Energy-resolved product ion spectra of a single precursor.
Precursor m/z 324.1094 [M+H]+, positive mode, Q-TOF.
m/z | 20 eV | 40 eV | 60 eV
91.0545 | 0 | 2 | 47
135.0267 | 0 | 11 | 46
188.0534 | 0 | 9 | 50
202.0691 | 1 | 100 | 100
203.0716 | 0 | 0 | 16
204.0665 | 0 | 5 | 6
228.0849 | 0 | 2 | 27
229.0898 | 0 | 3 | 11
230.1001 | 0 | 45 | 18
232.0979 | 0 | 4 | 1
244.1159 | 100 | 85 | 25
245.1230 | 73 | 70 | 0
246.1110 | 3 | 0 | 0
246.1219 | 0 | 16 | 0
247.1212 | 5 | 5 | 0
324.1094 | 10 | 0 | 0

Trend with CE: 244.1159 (C15H18NS+) dominant early, 202.0691 (C12H12NS+) dominant late.
Q: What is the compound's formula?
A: C16H21NO2S2
Q: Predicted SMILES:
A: c1sc(C(C)(C)S(C)(=O)=O)nc1-c1ccc(C(C)C)cc1
